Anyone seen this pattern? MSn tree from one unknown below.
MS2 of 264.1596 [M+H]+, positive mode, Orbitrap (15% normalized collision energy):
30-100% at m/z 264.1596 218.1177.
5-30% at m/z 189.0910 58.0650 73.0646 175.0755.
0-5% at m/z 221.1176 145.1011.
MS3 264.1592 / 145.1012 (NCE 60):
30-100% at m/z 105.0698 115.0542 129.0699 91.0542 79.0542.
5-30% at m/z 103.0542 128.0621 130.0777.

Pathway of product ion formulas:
C15H22NO3+, minus C4H9NO3 gives C11H13+
Formula: C15H21NO3
Smiles: CCOC1CCNC(c2ccc(C(=O)OC)cc2)C1
